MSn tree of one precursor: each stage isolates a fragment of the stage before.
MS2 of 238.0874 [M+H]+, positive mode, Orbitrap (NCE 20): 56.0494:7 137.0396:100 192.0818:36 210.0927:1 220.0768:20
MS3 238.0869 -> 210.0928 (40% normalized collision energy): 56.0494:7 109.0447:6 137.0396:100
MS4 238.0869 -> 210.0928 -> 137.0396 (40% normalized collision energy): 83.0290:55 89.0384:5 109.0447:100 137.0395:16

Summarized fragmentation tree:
C12H13FNO3+ -(CO)-> C11H13FNO2+ -(C3H7NO)-> C8H6FO+
1. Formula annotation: C12H12FNO3
2. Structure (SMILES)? c1(C(=O)NC2(C(=O)O)CC2)cc(C)ccc1F
